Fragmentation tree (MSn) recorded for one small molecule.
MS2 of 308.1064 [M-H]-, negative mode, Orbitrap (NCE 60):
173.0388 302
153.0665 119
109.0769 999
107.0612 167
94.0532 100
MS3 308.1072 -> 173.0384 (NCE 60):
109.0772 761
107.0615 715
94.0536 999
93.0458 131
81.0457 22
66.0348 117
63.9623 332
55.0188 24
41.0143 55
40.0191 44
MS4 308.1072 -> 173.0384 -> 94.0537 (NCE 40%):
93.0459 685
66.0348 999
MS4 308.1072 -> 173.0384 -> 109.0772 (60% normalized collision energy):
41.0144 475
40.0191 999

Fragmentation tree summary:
C14H18N3O3S- -(C8H9NO)-> C6H9N2O2S- -(CH3O2S)-> C5H6N2-
C14H18N3O3S- -(C8H9NO)-> C6H9N2O2S- -(O2S)-> C6H9N2-
1. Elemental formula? C14H19N3O3S
2. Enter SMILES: O=S(=O)(Nc1cc(CC)ccc1O)c1c(C)nn(C)c1C
